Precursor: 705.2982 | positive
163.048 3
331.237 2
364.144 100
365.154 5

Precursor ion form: [2M+Na]+. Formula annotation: C19H20FN3O2. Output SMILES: O=C(NC1CCCNC1=O)NC(c1ccccc1)c1cccc(F)c1. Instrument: Bruker timsTOF Pro 2. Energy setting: 40 eV. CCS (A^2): 260.3.
